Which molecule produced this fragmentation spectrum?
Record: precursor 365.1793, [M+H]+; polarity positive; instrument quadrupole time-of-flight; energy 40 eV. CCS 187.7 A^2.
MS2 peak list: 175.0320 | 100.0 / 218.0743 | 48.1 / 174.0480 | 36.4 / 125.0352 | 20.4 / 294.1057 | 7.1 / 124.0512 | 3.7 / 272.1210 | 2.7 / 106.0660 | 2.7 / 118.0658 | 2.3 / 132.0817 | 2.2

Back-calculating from [M+H]+, 365.1793 - 1.0073 yields a neutral mass of 364.1720 Da.
Accurate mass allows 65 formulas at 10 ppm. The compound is C18H22F2N4O2 (+2.6 ppm, 9 rings plus double bonds).
Fragment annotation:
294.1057 C14H14F2N3O2+, loss of C4H9N
218.0743 C8H10F2N3O2+, loss of C10H13N
175.0320 C6H5F2N2O2+, loss of C12H18N2
174.0480 C6H6F2N3O+, loss of C12H17NO
125.0352 C5H5N2O2+, loss of C13H18F2N2
Substructures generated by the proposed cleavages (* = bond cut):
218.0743 *CCN(*)C(=O)c1cc(OC(F)F)n(C)n1
175.0320 *C(=O)c1cc(OC(F)F)n(C)n1
125.0352 *Oc1cc(C(*)=O)nn1C
The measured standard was 1-[5-(difluoromethoxy)-1-methyl-1H-pyrazole-3-carbonyl]-2-ethyl-4-phenylpiperazine (C18H22F2N4O2), SMILES CCC1CN(c2ccccc2)CCN1C(=O)c1cc(OC(F)F)n(C)n1.
